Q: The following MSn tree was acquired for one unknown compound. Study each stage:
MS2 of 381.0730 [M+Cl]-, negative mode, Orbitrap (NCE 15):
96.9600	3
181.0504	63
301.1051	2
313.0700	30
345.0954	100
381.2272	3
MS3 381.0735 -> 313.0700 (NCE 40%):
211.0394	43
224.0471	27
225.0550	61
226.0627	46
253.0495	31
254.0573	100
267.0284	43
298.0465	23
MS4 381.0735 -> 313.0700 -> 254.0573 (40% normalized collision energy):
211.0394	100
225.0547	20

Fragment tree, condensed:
C18H18ClO7- -(CH5ClO)-> C17H13O6- -(C2H3O2)-> C15H10O4-
Question: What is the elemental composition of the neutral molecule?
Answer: C18H18O7
Question: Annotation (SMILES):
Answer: COC(=O)c1cc(O)cc(OC)c1C(=O)c1c(O)cc(C)cc1OC
Question: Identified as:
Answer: Monomethylsulochrin
